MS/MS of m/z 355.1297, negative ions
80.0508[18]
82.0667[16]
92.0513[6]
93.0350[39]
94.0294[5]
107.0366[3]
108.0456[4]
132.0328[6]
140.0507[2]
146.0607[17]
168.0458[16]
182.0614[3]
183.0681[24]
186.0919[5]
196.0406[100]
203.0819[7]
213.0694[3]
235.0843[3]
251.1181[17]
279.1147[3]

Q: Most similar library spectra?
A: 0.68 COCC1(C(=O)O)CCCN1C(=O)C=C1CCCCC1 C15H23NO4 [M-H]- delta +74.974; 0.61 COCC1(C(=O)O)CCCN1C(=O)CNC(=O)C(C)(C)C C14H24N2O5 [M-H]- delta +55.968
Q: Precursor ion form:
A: [M-H]-
Q: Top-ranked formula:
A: C19H20N2O5
Q: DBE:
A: 11
Q: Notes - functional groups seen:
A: carboxylic acid, amide, methoxy, benzene ring, pyridine, pyrrolidine
Q: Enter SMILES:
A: COCC1(C(=O)O)CCCN1C(=O)c1ncccc1Oc1ccccc1
Q: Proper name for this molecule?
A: 2-(methoxymethyl)-1-(3-phenoxypyridine-2-carbonyl)pyrrolidine-2-carboxylic acid
Q: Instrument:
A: Bruker timsTOF Pro 2
Q: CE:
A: 40 eV
Q: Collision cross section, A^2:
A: 182.4
